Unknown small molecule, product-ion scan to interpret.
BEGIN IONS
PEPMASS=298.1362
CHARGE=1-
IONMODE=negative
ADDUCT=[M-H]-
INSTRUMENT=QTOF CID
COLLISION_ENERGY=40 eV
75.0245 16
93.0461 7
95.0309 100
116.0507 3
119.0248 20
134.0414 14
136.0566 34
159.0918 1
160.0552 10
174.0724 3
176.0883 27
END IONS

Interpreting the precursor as [M-H]- gives M = 298.1362 + 1.0073, i.e. 299.1435 Da.
27 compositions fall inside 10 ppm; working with C17H18FN3O (+0.3 ppm; RDBE 10).
What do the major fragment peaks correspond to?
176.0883 C11H11FN-, loss of C6H6N2O
136.0566 C8H7FN-, loss of C9H10N2O
119.0248 C6H3N2O-, loss of C11H14FN
95.0309 C6H4F-, loss of C11H13N3O
75.0245 C6H3-, loss of C11H14FN3O
Which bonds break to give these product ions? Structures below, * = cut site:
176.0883 *N1CC(C)CC1c1cccc(F)c1
119.0248 *C(=O)Nc1cccnc1
95.0309 *c1cccc(F)c1
75.0245 *c1cccc(*)c1
Structure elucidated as CC1CC(c2cccc(F)c2)N(C(=O)Nc2cccnc2)C1; its formula is C17H18FN3O.
